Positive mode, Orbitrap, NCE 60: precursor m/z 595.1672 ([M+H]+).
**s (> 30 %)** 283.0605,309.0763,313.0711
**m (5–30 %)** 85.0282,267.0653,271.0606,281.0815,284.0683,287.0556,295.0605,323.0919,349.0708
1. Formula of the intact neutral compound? C27H30O15
2. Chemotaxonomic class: Flavonoids / Flavonoid glycosides
3. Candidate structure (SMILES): Oc1ccc(-c2cc(=O)c3c(O)cc(O)c(C4OC(CO)C(O)C(O)C4OC4OC(CO)C(O)C(O)C4O)c3o2)cc1
